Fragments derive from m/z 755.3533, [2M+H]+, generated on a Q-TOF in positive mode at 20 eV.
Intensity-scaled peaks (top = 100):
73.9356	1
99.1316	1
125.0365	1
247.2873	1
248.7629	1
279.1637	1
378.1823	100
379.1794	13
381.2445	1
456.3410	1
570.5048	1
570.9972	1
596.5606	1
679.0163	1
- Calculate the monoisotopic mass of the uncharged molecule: 377.1739
- Formula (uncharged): C22H23N3O3
- Give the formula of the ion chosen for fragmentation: C44H47N6O6+
- Can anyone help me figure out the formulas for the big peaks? 378.1823 C22H24N3O3+
- What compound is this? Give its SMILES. c1cc(C(=O)N2CCCC(C)(O)C2)ccc1-n1c(C)nc2ccccc2c1=O
